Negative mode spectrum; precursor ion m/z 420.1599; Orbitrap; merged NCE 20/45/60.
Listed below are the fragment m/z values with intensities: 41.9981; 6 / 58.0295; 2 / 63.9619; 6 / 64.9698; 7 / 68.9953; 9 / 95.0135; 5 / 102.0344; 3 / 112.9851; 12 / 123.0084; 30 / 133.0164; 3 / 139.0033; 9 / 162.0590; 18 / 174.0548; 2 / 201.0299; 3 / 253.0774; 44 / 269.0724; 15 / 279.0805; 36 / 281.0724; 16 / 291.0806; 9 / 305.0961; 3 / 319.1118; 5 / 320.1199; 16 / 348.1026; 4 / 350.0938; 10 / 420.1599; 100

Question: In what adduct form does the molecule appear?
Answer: [M-H]-
Question: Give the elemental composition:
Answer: C20H27N3O5S
Question: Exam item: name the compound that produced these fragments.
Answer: N-(3-ETHYL-4-{4-METHOXY-3-[(4-METHYLPIPERIDIN-1-YL)SULFONYL]PHENYL}-1,2-OXAZOL-5-YL)ACETAMIDE
Question: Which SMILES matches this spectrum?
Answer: CCc1noc(NC(C)=O)c1-c1ccc(OC)c(S(=O)(=O)N2CCC(C)CC2)c1
